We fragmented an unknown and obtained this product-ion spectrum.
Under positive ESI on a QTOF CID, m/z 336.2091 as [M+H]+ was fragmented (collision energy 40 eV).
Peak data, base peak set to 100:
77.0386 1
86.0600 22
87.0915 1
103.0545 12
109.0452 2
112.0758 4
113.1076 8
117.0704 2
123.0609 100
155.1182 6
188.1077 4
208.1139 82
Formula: C18H26FN3O2
Smiles: CC(=O)N1CCN(CCNC(=O)CC(C)c2ccccc2F)CC1
